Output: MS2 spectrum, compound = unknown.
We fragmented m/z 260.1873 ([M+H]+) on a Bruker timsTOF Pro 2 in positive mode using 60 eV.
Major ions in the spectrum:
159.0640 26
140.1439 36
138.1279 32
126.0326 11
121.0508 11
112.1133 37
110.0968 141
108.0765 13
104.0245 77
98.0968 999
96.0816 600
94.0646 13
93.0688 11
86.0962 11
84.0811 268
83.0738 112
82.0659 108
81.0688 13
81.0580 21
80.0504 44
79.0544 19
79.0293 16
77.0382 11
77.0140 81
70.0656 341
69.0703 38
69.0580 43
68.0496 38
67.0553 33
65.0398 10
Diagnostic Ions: 84.0811 = tetrahydropyridinium (piperidine type)
Formula: C14H21N5
Smiles: CCCCN1CCC(Nc2cnc(C#N)cn2)CC1
